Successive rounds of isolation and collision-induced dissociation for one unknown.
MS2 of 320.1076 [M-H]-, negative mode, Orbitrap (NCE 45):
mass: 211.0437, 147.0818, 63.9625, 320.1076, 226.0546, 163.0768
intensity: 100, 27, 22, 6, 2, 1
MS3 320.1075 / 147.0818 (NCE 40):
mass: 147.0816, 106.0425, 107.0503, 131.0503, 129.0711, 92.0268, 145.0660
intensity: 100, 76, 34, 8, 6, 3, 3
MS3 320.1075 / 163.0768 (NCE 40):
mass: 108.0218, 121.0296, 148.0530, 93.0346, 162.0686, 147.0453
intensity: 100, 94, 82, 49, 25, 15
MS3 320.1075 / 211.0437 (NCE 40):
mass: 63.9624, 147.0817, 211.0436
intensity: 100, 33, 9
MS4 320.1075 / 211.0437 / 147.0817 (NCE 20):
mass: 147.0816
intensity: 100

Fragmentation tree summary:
C15H18N3O3S-, minus C5H7N3O2S gives C10H11O-
C15H18N3O3S-, minus C5H7N3 gives C10H11O3S-, minus O2S gives C10H11O-
Based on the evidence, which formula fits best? C15H19N3O3S. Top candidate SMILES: Cc1n[nH]c(C)c1NS(=O)(=O)c1ccc2c(c1)CC(C)(C)O2.
